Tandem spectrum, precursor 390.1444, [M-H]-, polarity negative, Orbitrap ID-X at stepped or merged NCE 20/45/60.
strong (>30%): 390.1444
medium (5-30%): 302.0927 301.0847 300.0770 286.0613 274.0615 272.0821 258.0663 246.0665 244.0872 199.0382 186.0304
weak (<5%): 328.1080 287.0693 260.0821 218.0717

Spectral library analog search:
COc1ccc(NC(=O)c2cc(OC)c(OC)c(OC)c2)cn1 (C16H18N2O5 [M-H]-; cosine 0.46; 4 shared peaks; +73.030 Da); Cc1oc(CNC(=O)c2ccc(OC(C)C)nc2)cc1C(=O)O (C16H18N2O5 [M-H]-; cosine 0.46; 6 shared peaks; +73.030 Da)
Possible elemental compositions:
C21H24F2NO2P (+1.0 ppm), C12H22ClF4N7O (+1.6 ppm), C14H28ClF2N3O3S (+2.2 ppm), C19H25ClF3NO2 (-2.3 ppm), C22H21N3O4 (-3.9 ppm); 57 CHNOPSFCl formulas within 5 ppm
Chemical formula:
C22H21N3O4
How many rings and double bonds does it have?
14
Please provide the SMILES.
n1cnc2cc3c(cc2c1Nc1cccc(C#C)c1)OCCOCCOCCO3
Compound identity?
Icotinib
